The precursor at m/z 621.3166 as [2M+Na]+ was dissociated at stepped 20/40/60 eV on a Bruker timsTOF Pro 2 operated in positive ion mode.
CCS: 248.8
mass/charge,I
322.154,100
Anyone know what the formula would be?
C17H21N3O2
Exercise: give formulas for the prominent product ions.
322.154 C17H21N3NaO2+
Rings/DBs:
9
